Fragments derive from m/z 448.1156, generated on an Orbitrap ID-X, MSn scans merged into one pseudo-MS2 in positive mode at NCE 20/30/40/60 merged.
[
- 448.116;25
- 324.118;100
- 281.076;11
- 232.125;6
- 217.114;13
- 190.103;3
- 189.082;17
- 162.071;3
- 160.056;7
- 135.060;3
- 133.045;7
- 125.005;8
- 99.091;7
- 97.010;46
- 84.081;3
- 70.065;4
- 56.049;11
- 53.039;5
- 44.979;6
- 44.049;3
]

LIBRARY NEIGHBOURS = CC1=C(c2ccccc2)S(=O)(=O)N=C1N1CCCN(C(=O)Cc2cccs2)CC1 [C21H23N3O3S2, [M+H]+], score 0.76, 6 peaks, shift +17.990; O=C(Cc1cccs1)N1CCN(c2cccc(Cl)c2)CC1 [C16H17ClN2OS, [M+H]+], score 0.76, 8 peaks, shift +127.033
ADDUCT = [M+H]+
FORMULA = C21H22FN3O3S2
PRECURSOR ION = C21H23FN3O3S2+
GROUPS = amide, sulfonamide, benzene ring, thiophene, aryl fluoride
SMILES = C1(C)=C(c2ccc(F)cc2)S(=O)(=O)N=C1N1CCCN(C(=O)Cc2ccsc2)CC1
NAME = 1-{4-[5-(4-FLUOROPHENYL)-4-METHYL-1,1-DIOXIDO-3-ISOTHIAZOLYL]-1,4-DIAZEPAN-1-YL}-2-(3-THIENYL)ETHANONE
